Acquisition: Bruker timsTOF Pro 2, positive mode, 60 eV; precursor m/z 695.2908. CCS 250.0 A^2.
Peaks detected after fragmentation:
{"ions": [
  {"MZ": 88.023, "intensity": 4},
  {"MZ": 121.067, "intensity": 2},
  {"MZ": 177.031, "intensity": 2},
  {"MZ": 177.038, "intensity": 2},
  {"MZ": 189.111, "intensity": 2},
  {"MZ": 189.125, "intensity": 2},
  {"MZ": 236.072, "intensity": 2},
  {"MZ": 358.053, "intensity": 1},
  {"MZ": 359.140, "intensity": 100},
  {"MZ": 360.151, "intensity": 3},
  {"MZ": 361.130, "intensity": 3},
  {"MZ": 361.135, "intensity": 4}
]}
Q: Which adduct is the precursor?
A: [2M+Na]+
Q: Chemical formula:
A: C17H24N2O3S
Q: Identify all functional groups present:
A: amide, methoxy, thioether, benzene ring
Q: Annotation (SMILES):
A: COc1ccc(CC(=O)N2CSCC2C(=O)N(C)C(C)C)cc1
